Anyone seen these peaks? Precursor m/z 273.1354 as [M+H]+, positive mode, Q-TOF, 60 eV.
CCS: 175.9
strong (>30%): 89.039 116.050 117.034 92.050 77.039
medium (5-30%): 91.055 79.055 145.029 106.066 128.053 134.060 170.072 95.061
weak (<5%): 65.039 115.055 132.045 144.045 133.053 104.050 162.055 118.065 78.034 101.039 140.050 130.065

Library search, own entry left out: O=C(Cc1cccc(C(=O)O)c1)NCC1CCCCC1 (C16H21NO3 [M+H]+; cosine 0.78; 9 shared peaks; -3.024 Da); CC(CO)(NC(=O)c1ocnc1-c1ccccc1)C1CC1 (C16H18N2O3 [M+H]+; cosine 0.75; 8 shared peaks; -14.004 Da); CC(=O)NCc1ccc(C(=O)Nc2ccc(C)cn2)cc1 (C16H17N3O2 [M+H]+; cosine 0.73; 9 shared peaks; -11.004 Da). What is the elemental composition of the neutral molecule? C14H16N4O2. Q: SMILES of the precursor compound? CCc1[nH]ncc1NC(=O)c1cccc(C(N)=O)c1C.
